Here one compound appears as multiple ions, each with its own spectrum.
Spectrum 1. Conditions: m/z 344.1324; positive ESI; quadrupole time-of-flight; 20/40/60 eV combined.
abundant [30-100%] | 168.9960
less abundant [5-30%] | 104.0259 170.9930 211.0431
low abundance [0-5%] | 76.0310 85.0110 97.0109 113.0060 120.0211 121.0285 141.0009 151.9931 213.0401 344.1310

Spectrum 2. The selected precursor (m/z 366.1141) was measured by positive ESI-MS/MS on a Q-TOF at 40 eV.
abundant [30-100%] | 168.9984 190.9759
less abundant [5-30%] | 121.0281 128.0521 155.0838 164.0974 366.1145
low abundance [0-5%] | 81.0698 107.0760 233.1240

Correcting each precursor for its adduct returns 343.1251 from 344.1324 as [M+H]+; 343.1249 from 366.1141 as [M+Na]+.
- Molecular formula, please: C19H21NO3S
- Give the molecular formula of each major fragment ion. from the [M+Na]+ precursor, 190.9759 C7H4NaO3S+
- Top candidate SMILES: CC1CN(C(=O)c2ccccc2S(=O)(=O)C(C)C)c2ccccc21
